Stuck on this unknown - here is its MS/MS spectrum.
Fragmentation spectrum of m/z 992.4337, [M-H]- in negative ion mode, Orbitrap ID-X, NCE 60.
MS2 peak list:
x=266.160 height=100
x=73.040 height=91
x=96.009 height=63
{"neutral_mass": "993.4412", "precursor_ion": "C43H66N11O12S2-", "fragments": "73.040 C2H5N2O-", "formula": "C43H67N11O12S2", "rdbe": "16", "class": "Organic acids and derivatives > Carboxylic acids and derivatives > Amino acids, peptides, and analogues", "np_class": "Amino acids and Peptides > Oligopeptides", "groups": "amide; lactam; alcohol; primary amine; benzene ring; pyrrolidine", "smiles": "CCOc1ccc(CC2NC(=O)CCSSCC(C(=O)N3CCCC3C(=O)NC(CCCN)C(=O)NCC(N)=O)NC(=O)C(CC(N)=O)NC(=O)C(C(C)O)NC(=O)C(C(C)CC)NC2=O)cc1", "name": "Atosiban", "reported_from": "Taiwanofungus camphoratus"}
